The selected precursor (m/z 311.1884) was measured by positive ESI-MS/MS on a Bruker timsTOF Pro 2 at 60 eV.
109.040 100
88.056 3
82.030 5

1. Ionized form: [M+H]+
2. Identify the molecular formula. C15H23FN4O2
3. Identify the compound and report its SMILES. CCC(CC)n1ncc(C(=O)N2CC(F)CC2C(N)=O)c1C
